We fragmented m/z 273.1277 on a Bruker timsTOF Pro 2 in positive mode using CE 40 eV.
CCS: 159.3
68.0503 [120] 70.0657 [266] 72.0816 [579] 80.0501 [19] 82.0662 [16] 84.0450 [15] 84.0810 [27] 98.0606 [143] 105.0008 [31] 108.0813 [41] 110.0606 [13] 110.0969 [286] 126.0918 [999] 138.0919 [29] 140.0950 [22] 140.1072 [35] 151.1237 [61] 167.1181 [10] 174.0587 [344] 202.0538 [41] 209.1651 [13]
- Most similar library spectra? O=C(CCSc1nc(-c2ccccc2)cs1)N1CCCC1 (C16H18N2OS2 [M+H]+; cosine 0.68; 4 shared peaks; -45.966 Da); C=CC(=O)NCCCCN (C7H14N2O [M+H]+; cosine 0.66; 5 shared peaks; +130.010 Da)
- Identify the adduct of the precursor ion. [M+H]+
- Possible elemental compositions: C8H19F2N4O2P (-3.5 ppm), C12H20N2O3S (+3.5 ppm), C9H19ClF2N4O (-4.1 ppm); 26 CHNOPSFCl formulas within 10 ppm
- Top-ranked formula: C12H20N2O3S
- Fragmentation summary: 174.0587 C7H12NO2S+; 126.0918 C7H12NO+; 110.0969 C7H12N+; 72.0816 C4H10N+; 70.0657 C4H8N+
- Substructures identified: amide, sulfonamide, pyrrolidine
- Any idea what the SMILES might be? O=C(C1CCN(S(=O)(=O)C2CC2)C1)N1CCCC1
